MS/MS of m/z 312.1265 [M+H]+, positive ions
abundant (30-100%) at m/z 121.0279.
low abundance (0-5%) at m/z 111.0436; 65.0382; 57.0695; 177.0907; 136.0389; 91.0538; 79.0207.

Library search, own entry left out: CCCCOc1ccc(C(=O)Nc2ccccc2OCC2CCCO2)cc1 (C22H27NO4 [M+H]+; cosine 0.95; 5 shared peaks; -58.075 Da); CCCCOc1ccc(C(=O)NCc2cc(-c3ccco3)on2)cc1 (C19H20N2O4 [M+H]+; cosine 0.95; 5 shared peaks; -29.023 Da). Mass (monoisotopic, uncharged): 311.1191. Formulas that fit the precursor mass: C15H21NO4S (+0.3 ppm), C8H21N7O2S2 (-1.9 ppm), C15H19ClFN3O (-2.7 ppm), C8H18F5N5S (-3.5 ppm), C16H22FNS2 (+4.7 ppm); 19 CHNOPSFCl formulas within 5 ppm. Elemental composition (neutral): C15H21NO4S. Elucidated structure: O=S1(=O)CCC(NC(=O)c2ccc(OCCCC)cc2)C1. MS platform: Orbitrap ID-X. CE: 60% (normalized).
